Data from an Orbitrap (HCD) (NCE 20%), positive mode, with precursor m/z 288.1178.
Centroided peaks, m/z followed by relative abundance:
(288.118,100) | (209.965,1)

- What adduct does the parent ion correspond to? [M+H]+
- What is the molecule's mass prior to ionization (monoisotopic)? 287.1104
- Predicted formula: C12H18FN3O2S
